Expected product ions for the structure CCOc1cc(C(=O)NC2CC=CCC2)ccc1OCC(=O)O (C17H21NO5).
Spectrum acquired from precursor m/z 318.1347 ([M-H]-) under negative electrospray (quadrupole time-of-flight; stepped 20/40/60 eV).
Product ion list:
108.0226 5
109.0302 12
123.0330 3
134.0251 2
150.0190 2
151.0280 9
152.0355 9
177.0429 5 C9H7NO3-
178.0502 4 C9H8NO3-
203.0948 2
231.0910 79 C13H13NO3-
260.1295 100 C15H18NO3-
CCS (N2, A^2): 190.4
